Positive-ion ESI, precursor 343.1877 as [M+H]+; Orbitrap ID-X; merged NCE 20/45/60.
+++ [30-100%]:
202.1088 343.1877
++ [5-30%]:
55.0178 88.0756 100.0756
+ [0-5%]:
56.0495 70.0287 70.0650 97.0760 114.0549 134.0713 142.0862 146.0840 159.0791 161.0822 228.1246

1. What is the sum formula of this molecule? C17H22N6O2
2. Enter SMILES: Cc1cc(C)n(-c2cc(N3CC(C(=O)N4CCOCC4)C3)ncn2)n1
